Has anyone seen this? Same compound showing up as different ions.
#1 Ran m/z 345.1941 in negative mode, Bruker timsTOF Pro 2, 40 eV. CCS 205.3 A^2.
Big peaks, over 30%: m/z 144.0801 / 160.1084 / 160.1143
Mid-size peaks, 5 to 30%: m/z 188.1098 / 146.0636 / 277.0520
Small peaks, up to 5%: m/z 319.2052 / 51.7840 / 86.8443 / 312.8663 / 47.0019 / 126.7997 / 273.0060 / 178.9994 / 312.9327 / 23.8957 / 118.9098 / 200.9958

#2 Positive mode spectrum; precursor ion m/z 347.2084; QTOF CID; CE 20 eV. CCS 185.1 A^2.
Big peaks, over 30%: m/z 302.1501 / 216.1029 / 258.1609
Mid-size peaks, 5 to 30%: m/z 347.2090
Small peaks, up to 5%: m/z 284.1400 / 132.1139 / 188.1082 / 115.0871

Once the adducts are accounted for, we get 346.2014 from 345.1941 as [M-H]-; 346.2011 from 347.2084 as [M+H]+.
FORMULA	C18H26N4O3
FRAGMENTS	from the [M-H]- precursor, 188.1098 C12H14NO-; 160.1143 C11H14N-; 160.1084 C6H14N3O2-; 144.0801 C10H10N-
NAME	N-{2-[(dimethylcarbamoyl)amino]ethyl}-1-(3,5-dimethylphenyl)-2-oxopyrrolidine-3-carboxamide
SMILES	N(CCNC(=O)N(C)C)C(=O)C1CCN(c2cc(C)cc(C)c2)C1=O
